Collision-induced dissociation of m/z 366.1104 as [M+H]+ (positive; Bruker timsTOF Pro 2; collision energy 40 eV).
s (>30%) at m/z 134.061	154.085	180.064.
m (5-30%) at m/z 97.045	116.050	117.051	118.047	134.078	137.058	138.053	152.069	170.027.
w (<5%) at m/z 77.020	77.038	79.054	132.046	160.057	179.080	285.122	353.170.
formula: C14H18F3N3O3S
smiles: NS(=O)(=O)c1cccc(CNC(=O)N2CCC(C(F)(F)F)CC2)c1
